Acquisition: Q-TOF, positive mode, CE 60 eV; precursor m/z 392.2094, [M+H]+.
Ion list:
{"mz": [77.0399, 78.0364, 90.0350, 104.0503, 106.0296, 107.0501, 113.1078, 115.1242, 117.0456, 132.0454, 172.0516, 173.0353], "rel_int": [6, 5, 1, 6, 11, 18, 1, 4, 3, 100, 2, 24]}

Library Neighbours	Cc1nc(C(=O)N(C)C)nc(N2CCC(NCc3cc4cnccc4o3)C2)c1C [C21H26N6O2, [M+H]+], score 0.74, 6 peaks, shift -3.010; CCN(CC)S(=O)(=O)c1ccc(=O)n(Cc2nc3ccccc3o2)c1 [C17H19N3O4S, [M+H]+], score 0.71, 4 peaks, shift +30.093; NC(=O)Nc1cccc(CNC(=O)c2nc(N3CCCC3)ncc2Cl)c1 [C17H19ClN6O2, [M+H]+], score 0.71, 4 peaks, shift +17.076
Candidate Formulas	C16H30ClF4N3O (+2.0 ppm), C14H30ClN9S (-3.1 ppm), C22H25N5O2 (+3.3 ppm); 65 CHNOPSFCl formulas within 10 ppm
Formula	C22H25N5O2
Precursor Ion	C22H26N5O2+
Groups	amide, tertiary amine, benzene ring, pyridine, piperazine
Smiles	c1(C(=O)Nc2ccc(CN3CCN(CC)CC3)cc2)cc(-c2cccnc2)on1
